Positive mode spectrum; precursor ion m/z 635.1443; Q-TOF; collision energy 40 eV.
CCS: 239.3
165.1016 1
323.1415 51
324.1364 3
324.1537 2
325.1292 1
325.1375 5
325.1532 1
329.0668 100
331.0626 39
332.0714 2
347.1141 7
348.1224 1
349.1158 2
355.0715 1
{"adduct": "[2M+Na]+", "formula": "C15H15ClN2O3", "groups": "amide, benzene ring, furan, aryl chloride", "smiles": "CN(Cc1ccccc1Cl)C(=O)CNC(=O)c1ccco1"}
